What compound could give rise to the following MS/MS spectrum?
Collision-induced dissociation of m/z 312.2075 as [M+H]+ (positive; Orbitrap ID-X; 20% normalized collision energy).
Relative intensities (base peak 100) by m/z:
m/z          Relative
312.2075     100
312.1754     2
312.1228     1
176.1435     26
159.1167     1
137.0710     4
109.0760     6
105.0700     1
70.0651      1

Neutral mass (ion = [M+H]+): 312.2075 - 1.0073 = 311.2002 Da.
Note: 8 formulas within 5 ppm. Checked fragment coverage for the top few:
C11H27ClFN7 +0.6 ppm, 72%
C19H25N3O +1.5 ppm, 100%
C16H26FN3O2 -2.2 ppm, 100%
C17H30NO2P -3.8 ppm, 74%
Candidate C19H25N3O preferred (+1.5 ppm, RDBE 9); candidates such as C16H26FN3O2 achieve the same coverage only with more heteroatom kinds.
Which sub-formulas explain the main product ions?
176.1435 C12H18N+, loss of C7H8N2O
137.0710 C7H9N2O+, loss of C12H17N
109.0760 C6H9N2+, loss of C13H17NO
Structure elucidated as O=C(Cc1c(C)n[nH]c1C)N1CCCC1Cc1ccccc1C; its formula is C19H25N3O.
Why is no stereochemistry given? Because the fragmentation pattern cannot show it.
